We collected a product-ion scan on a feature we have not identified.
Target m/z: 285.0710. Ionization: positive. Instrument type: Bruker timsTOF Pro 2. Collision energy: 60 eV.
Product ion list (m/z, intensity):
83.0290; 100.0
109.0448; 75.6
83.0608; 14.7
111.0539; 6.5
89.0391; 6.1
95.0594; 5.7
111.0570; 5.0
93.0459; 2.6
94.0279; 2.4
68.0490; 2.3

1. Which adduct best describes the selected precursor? [M+H]+
2. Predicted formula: C12H13FN2O3S
3. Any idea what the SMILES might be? Cc1cc(F)cc(S(=O)(=O)NCCc2cnoc2)c1
